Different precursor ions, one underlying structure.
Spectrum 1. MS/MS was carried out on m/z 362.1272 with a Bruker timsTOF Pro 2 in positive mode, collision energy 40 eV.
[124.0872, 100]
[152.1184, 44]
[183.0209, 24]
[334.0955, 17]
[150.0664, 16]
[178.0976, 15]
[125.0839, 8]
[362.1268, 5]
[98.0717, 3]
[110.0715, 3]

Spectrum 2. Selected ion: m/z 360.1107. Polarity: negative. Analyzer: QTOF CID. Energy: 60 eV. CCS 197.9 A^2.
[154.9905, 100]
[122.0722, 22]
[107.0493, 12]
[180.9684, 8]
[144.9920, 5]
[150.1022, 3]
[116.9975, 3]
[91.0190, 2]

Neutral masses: 361.1199 from 362.1272 as [M+H]+, 361.1180 from 360.1107 as [M-H]-.
Best-fit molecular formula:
C18H20ClN3O3
Write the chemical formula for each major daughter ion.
from the [M+H]+ precursor, 334.0955 C16H17ClN3O3+, 183.0209 C9H8ClO2+, 152.1184 C8H14N3+, 150.0664 C7H8N3O+, 124.0872 C6H10N3+
Which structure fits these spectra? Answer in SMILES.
Cn1nc(C2CCC2)cc1NC(=O)Cc1cc(Cl)c2c(c1)OCCO2
What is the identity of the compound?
2-(8-chloro-2,3-dihydro-1,4-benzodioxin-6-yl)-N-(3-cyclobutyl-1-methyl-1H-pyrazol-5-yl)acetamide
